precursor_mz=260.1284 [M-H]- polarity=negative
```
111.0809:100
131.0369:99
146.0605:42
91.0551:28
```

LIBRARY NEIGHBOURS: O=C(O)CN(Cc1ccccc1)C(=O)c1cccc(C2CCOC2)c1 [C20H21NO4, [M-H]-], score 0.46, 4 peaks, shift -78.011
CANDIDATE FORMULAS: C10H20ClN5O (+0.1 ppm), C9H20N5O2P (+0.8 ppm), C13H21F2NS (-2.3 ppm), C8H16FN7O2 (+2.8 ppm), C15H19NO3 (-3.1 ppm); 6 CHNOPSFCl formulas within 5 ppm
FORMULA: C15H19NO3
SMILES: CN(CC(=O)O)C(=O)C1(c2ccccc2)CCCC1
NAME: 2-[N-methyl-1-(1-phenylcyclopentyl)formamido]acetic acid
INSTRUMENT: Orbitrap ID-X
COLLISION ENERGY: NCE 60%
